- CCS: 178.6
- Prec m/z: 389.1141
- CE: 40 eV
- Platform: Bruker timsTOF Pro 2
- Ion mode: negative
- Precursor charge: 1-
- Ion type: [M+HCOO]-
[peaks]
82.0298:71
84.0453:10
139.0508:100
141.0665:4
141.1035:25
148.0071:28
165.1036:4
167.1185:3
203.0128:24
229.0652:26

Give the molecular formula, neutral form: C13H20N4O5S
What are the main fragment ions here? 148.0071 C4H6NO3S-; 139.0508 C6H7N2O2-; 82.0298 C4H4NO-
Which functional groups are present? amide; sulfonamide; piperidine; pyrimidine
Annotation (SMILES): CNC(=O)C1CCCCN1S(=O)(=O)c1cn(C)c(=O)n(C)c1=O
